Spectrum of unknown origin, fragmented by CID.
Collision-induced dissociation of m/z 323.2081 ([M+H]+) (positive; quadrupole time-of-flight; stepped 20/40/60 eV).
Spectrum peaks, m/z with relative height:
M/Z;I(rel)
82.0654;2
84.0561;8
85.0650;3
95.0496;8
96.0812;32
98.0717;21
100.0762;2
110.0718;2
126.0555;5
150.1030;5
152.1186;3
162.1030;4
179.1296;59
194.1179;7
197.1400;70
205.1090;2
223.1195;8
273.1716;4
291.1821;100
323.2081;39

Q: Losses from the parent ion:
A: CH4O (methanol) to 291.1821
Q: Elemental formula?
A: C16H26N4O3
Q: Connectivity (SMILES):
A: C1CCN(C(=O)CC2(OC)CCC2)CC1(O)Cc1nncn1C
